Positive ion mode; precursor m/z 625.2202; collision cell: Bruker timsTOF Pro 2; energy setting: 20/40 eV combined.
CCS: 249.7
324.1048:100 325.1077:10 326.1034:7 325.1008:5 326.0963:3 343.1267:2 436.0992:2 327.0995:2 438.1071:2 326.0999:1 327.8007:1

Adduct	[2M+Na]+
Formula	C14H20FNO3S
